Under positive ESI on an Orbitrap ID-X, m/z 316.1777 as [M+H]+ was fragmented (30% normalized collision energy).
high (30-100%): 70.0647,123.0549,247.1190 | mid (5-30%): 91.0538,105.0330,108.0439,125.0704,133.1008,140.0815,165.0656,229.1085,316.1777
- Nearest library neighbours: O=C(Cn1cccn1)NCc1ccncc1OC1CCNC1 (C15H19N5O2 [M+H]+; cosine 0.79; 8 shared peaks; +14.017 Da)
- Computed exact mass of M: 315.1695
- Formulas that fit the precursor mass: C10H27Cl2N7 (-0.2 ppm), C13H22FN5O3 (-0.8 ppm), C16H21N5O2 (+2.9 ppm), C15H26ClN3O2 (-3.0 ppm), C10H23F2N5O4 (-4.4 ppm); 11 CHNOPSFCl formulas within 5 ppm
- Provide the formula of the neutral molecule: C16H21N5O2
- Structure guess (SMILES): c1(C)cnn(CC(=O)NCc2ccncc2OC2CCNC2)c1
